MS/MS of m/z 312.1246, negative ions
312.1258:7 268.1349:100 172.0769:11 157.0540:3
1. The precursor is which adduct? [M-H]-
2. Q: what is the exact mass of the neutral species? 313.1314
3. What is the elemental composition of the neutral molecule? C18H19NO4
4. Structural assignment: COc1ccc2c(c1)C1(CC1)CN(Cc1ccc(C(=O)O)o1)C2
5. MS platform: Bruker timsTOF Pro 2
6. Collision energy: 20/40/60 eV combined
7. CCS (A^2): 175.6
